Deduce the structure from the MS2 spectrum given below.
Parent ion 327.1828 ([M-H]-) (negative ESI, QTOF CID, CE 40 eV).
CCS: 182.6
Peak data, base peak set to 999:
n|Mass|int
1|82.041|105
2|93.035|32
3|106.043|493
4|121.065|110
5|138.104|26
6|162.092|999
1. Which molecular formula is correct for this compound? C18H24N4O2
2. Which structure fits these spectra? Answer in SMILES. CC1COc2ccccc2CN1C(=O)Nc1ccnn1C(C)(C)C
3. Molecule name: N-(1-tert-butyl-1H-pyrazol-5-yl)-3-methyl-2,3,4,5-tetrahydro-1,4-benzoxazepine-4-carboxamide
